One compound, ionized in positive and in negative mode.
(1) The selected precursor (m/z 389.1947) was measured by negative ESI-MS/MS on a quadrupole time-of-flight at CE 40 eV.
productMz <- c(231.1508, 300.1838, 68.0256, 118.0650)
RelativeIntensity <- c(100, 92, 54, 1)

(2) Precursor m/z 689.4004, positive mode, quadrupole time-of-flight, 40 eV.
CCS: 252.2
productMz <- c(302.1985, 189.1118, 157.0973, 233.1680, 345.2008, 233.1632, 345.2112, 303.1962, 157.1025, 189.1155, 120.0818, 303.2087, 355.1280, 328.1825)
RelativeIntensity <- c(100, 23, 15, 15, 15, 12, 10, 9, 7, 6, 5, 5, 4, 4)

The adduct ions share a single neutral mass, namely 344.1965 from 389.1947 as [M+HCOO]-, 344.1966 from 689.4004 as [2M+H]+.
formula	C17H24N6O2
fragments	from the [2M+H]+ precursor, 302.1985 C16H24N5O+, 189.1155 C10H13N4+, 157.0973 C7H13N2O2+, 120.0818 C8H10N+
smiles	CC(C)CC(NC(N)=O)C(=O)NCc1ccc(Cn2cncn2)cc1
